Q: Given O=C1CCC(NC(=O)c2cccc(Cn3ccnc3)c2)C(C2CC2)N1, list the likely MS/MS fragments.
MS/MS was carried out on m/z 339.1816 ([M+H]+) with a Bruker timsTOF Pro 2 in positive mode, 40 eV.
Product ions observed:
Peak;m/z;relative abundance %;annotation
1;119.0494;100;C8H7O+
2;91.0548;35;C7H7+
3;185.0713;34;C11H9N2O+
4;134.0605;22;C8H8NO+
5;157.0753;8;C10H9N2+
6;137.0833;6;
7;136.0760;6;C8H10NO+
8;122.0600;4;C7H8NO+
9;130.0652;3;C9H8N+
10;254.1187;3;C16H16NO2+
11;135.0441;3;
12;106.0654;3;C7H8N+
13;108.0809;2;C7H10N+
